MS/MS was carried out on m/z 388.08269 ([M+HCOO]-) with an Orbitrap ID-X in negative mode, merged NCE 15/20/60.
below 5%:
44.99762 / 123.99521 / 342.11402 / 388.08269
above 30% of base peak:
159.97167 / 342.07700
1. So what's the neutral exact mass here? 343.0854
2. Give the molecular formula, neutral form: C15H19Cl2N3O2
3. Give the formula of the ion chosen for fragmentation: C16H20Cl2N3O4-
4. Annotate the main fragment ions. 342.07700 C15H18Cl2N3O2-
5. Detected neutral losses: CH2O2 (formic acid from the adduct) to 342.07700
6. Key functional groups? tertiary amine, urea, benzene ring, aryl chloride
7. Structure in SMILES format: O=C(Nc1ccc(Cl)c(Cl)c1)NC1CN(C2CCOCC2)C1
